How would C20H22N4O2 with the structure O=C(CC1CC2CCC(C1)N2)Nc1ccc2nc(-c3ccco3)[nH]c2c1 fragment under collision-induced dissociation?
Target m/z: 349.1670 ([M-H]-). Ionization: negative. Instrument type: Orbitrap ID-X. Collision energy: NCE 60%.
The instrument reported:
- +++ [>30%]: 197.060,198.068 [C11H8N3O-]
- ++ [5-30%]: 114.056,169.065,170.072 [C10H8N3-],321.133,321.173 [C19H21N4O-],349.168 [C20H21N4O2-]
- + [<5%]: 293.105 [C16H13N4O2-]
